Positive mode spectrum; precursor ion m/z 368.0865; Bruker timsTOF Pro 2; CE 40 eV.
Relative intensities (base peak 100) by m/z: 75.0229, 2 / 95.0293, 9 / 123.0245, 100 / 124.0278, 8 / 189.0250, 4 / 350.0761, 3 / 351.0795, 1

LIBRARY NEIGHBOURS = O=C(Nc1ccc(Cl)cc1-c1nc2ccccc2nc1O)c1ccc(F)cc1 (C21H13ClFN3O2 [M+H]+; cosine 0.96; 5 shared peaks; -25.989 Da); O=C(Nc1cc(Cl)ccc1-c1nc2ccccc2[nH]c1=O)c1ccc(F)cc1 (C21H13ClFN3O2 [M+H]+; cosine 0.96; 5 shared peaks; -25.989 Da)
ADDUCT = [M+H]+
CANDIDATE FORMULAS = C10H16F2N7O2PS (+0.1 ppm), C19H14FN3O2S (+0.4 ppm), C11H21ClF2NO6P (+7.9 ppm), C11H15F2N5O5S (+8.2 ppm), C22H10FN3O2 (+9.6 ppm); 134 CHNOPSFCl formulas within 10 ppm
FORMULA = C19H14FN3O2S
FRAGMENTS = 350.0761 C19H13FN3OS+, 123.0245 C7H4FO+, 95.0293 C6H4F+
SMILES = n1c(-c2ccc(OC)c(CC#N)c2)csc1NC(=O)c1ccccc1F
